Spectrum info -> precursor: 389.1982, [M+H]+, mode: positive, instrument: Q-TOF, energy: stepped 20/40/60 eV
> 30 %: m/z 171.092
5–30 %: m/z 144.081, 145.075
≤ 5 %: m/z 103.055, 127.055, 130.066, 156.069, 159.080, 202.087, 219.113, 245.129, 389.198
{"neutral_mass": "388.1899", "precursor_ion": "C23H25N4O2+", "fragments": "219.113 C12H15N2O2+, 202.087 C12H12NO2+, 171.092 C11H11N2+, 156.069 C10H8N2+, 145.075 C9H9N2+, 144.081 C10H10N+, 130.066 C9H8N+, 103.055 C8H7+", "formula": "C23H24N4O2", "rdbe": "14", "groups": "phenol; urea; benzene ring; pyrazole", "name": "4-(4-hydroxyphenyl)-N-{1-[4-(1H-pyrazol-1-yl)phenyl]ethyl}-1,2,3,6-tetrahydropyridine-1-carboxamide", "smiles": "CC(NC(=O)N1CC=C(c2ccc(O)cc2)CC1)c1ccc(-n2cccn2)cc1"}
